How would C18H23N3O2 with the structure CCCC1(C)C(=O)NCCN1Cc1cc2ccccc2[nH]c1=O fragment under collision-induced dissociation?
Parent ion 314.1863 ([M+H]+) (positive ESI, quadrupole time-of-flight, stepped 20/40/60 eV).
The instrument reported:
**tall [30-100%]** 130.0656 [C9H8N+], 158.0606 [C10H8NO+]
**medium [5-30%]** 103.0546, 115.0546, 128.0498 [C9H6N+], 286.1916 [C17H24N3O+], 314.1868 [C18H24N3O2+]
**short [0-5%]** 77.0389 [C6H5+]
Collision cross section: 175.0
